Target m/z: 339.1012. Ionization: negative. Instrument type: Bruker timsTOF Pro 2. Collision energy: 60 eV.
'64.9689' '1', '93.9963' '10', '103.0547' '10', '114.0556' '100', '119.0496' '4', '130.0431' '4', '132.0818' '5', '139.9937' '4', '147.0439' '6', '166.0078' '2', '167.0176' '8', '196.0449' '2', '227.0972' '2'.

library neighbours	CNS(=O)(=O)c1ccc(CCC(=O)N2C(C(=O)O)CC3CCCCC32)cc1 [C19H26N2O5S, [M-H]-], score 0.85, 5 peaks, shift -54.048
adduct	[M-H]-
formula	C15H20N2O5S
smiles	C1CCN(C(=O)CCc2ccc(S(=O)(=O)NC)cc2)C1C(=O)O
